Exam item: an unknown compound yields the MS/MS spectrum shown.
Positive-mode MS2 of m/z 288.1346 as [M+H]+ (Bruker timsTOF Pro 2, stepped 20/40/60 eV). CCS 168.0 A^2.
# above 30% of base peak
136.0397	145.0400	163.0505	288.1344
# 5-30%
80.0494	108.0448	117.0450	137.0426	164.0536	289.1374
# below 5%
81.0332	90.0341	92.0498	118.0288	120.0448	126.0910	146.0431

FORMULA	C15H17N3O3
SMILES	CCN1CC(COC(=O)c2ccn3cncc3c2)CC1=O
